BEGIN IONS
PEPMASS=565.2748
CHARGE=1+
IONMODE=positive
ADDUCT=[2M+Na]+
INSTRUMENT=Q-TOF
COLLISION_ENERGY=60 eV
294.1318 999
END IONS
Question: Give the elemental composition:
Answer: C13H21NO5
Question: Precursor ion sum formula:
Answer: C26H42N2NaO10+
